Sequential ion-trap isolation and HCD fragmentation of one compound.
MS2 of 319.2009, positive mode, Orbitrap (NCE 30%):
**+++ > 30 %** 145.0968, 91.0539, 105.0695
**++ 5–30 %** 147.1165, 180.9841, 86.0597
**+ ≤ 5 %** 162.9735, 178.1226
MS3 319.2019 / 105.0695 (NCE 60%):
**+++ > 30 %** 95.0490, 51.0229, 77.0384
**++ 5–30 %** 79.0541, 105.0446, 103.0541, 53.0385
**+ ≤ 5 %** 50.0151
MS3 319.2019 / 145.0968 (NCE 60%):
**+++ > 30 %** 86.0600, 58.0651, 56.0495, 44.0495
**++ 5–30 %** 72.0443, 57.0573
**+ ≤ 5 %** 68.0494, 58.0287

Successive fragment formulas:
C18H27N2O3+, minus C10H18N2O3 gives C8H9+
C18H27N2O3+, minus C12H14O gives C6H13N2O2+
Question: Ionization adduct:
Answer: [M+H]+
Question: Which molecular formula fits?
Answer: C18H26N2O3
Question: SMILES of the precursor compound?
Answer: N1(C(=O)C(Cc2ccccc2)C(C)C)CCOC(C(=O)NC)C1
